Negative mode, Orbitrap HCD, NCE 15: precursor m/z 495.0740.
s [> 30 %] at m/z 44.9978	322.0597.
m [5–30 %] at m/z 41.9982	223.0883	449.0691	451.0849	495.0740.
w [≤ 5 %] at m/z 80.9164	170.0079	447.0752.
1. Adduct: [M+HCOO]-
2. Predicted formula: C20H14F4N4O2S
3. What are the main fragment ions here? 451.0849 C20H15F4N4O2S-; 449.0691 C20H13F4N4O2S-; 41.9982 CNO-
4. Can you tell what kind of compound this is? Azolidines / Imidazolidines
5. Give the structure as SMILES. FC(F)(F)c1cc(N2C(=O)C(C)(C)N(c3ccc(C(N)=O)c(F)c3)C2=S)ccc1C#N
6. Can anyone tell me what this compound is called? N-desmethyl enzalutamide
